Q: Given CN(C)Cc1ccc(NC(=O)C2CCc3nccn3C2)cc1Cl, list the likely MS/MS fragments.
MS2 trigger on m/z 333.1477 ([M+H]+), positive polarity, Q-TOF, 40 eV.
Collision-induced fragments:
81.0458:29[C4H5N2+] 121.0763:572[C7H9N2+] 122.0839:336[C7H10N2+] 137.0706:31[C7H9N2O+] 140.0268:312[C7H7ClN+] 149.0714:999[C8H9N2O+] 152.0267:26[C8H7ClN+] 288.0910:190[C15H15ClN3O+] 289.0945:100
